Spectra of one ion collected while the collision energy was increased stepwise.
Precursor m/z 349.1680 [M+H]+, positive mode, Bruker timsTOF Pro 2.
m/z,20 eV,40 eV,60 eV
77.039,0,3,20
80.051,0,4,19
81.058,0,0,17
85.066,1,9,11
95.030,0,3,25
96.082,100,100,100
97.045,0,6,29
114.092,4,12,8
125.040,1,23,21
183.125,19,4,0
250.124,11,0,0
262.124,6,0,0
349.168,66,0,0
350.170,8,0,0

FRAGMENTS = 250.124 C14H17FNO2+; 125.040 C7H6FO+; 114.092 C6H12NO+; 97.045 C6H6F+; 96.082 C6H10N+; 95.030 C6H4F+; 85.066 C5H9O+
FORMULA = C17H21FN4O3
SMILES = O=C(CCOc1ccccc1F)N1CCCC(O)(Cn2ccnn2)C1
NAME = 3-(2-fluorophenoxy)-1-{3-hydroxy-3-[(1H-1,2,3-triazol-1-yl)methyl]piperidin-1-yl}propan-1-one
